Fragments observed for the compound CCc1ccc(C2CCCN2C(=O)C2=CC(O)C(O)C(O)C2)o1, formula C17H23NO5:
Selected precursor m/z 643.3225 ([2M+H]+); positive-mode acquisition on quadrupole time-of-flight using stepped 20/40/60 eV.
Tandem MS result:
{83.0495, 8}
{111.0447, 8}
{139.0399, 11}
{149.0969, 15}
{157.0507, 25}
{226.1086, 76}
{322.1660, 100}
Ion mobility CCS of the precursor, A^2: 243.8
